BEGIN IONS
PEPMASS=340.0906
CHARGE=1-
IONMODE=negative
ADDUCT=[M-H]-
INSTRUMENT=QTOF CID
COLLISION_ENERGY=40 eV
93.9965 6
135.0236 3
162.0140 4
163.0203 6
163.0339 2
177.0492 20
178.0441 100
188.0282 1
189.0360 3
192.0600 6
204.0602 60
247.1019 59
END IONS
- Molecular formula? C13H19N5O2S2
- Key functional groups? aniline nitrogen; sulfonamide; piperazine; thiophene; pyrimidine
- Inferred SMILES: n1cnc(N2CCN(S(=O)(=O)NC)CC2)c2cc(CC)sc12
